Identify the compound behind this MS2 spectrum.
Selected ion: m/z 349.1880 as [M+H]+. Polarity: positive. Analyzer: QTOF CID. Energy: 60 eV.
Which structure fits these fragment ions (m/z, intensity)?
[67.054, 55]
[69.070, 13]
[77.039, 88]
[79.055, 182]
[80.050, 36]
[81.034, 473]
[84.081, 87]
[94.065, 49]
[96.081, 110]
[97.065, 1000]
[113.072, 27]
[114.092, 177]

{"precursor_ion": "C17H25N4O4+", "formula": "C17H24N4O4", "rdbe": "8", "smiles": "CC(C)c1noc(C(NC(=O)NCc2ccoc2)C2CCOCC2)n1"}
